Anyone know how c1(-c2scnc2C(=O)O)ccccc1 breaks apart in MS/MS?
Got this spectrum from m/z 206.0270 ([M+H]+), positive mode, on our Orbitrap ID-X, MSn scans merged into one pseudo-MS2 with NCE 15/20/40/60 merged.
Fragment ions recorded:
206.0269=100 [C10H8NO2S+] 89.0385=91 133.0106=47 188.0164=45 [C10H6NOS+] 151.0212=14 116.0494=12 160.0215=12 [C9H6NS+] 63.0228=10 127.0416=6 44.9794=5 161.0055=5 92.9793=4 107.0491=2 159.0137=2 [C9H5NS+].
